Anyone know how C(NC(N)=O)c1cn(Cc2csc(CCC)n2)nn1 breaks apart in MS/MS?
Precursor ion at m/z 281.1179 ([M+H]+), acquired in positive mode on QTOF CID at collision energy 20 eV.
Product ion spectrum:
97.0404|5; 140.0534|100 [C7H10NS+]; 157.0801|3; 193.0799|27; 210.1068|5;
221.0860|2 [C10H13N4S+]; 238.1124|18 [C10H16N5S+]; 264.0919|2 [C11H14N5OS+]; 281.1192|2 [C11H17N6OS+]
CCS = 167.3
